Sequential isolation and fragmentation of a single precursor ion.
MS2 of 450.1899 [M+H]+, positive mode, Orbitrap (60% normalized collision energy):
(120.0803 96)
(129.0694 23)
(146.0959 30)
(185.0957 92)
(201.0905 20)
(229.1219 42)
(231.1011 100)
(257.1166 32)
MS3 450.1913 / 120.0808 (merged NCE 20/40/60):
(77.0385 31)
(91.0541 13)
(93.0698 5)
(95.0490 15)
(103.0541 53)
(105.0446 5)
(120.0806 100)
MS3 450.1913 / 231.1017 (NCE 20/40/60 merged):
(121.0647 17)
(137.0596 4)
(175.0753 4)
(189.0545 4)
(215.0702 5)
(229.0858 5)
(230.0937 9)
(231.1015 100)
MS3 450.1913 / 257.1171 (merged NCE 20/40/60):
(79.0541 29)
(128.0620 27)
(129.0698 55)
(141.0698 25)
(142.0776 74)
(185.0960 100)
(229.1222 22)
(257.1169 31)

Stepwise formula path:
C26H28NO6+, minus C18H18O6 gives C8H10N+
C26H28NO6+, minus C12H13NO3 gives C14H15O3+
C26H28NO6+, minus C10H11NO3 gives C16H17O3+
Which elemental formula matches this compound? C26H27NO6
Compound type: Organic acids and derivatives > Carboxylic acids and derivatives > Amino acids, peptides, and analogues
Structure, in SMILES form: Cc1c(OC(C)C(=O)NC(Cc2ccccc2)C(=O)O)ccc2c3c(c(=O)oc12)CCCC3
